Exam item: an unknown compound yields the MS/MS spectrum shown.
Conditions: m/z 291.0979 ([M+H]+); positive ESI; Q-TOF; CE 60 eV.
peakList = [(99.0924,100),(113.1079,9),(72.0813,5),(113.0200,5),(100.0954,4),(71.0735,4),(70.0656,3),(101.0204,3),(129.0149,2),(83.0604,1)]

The [M+H]+ assignment implies a neutral mass of 291.0979 - 1.0073 = 290.0906 Da.
Taking C12H16F2N2O2S from the 44 candidates at 10 ppm (+2.0 ppm error, RDBE 5).
Peak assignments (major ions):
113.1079 C6H13N2+, loss of C6H4F2O2S
113.0200 C6H3F2+, loss of C6H14N2O2S
99.0924 C5H11N2+, loss of C7H6F2O2S
72.0813 C4H10N+, loss of C8H7F2NO2S
71.0735 C4H9N+, loss of C8H8F2NO2S
70.0656 C4H8N+, loss of C8H9F2NO2S
Pieces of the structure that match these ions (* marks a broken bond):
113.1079 *N1CC(C)NC(C)C1
113.0200 *c1ccc(F)cc1F
72.0813 *C(C)NC(*)C
71.0735 *C(C)NC(*)C
The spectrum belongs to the C12H16F2N2O2S compound CC1CN(S(=O)(=O)c2ccc(F)cc2F)CC(C)N1.
WARNING: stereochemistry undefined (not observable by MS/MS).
